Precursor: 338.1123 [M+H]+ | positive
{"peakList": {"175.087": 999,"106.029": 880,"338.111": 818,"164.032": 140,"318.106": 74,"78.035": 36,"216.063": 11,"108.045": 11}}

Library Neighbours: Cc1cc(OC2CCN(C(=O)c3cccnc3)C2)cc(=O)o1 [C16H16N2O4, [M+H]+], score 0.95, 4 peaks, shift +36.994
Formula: C16H14F3N3O2
Smiles: O=C(c1cccnc1)N1CCC(Oc2ccc(C(F)(F)F)cn2)C1
Instrument: Bruker timsTOF Pro 2
Collision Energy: 20 eV
